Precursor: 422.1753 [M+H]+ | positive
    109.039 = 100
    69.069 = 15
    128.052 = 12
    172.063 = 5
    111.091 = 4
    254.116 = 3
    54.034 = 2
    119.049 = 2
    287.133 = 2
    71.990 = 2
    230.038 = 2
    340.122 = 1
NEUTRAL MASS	421.1685
FORMULA	C21H23N7OS
SMILES	Cc1cccc(-c2nc3sc(N4CCCCC4)nn3c2NC(=O)c2ccnn2C)c1
INSTRUMENT	Orbitrap ID-X
COLLISION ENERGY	NCE 60%
